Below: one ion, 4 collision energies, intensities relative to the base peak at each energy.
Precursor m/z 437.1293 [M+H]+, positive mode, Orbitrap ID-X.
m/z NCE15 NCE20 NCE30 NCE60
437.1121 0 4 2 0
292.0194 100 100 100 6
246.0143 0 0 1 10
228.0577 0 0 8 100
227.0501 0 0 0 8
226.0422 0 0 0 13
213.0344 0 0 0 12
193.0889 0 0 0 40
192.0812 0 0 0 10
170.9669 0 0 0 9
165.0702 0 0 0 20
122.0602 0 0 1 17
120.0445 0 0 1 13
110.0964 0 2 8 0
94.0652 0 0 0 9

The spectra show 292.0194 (C14H11ClNO2S+) as the strongest signal at low energy, with 228.0577 (C14H11ClN+) taking its place at high energy.
FRAGMENTS	292.0194 C14H11ClNO2S+; 228.0577 C14H11ClN+; 226.0422 C14H9ClN+; 192.0812 C14H10N+; 165.0702 C13H9+
FORMULA	C21H25ClN2O4S
SMILES	CN1c2ccccc2C(NCCCCCCC(=O)O)c2ccc(Cl)cc2S1(=O)=O
NAME	Tianeptine
